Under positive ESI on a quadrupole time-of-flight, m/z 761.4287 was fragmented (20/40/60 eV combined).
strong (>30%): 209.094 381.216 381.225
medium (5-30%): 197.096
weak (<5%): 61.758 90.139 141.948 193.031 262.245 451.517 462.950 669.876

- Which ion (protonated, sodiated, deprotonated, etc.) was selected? [2M+H]+
- Mass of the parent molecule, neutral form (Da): 380.2100
- Write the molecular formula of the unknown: C23H28N2O3
- What's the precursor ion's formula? C46H57N4O6+
- Peak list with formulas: 381.216 C23H29N2O3+; 209.094 C10H13N2O3+; 197.096 C14H13O+
- SMILES: O=C(c1coc(C2CCOCC2)n1)N1CC2(CCCCC2)C1c1ccccc1
- Name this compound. 2-[2-(oxan-4-yl)-1,3-oxazole-4-carbonyl]-1-phenyl-2-azaspiro[3.5]nonane
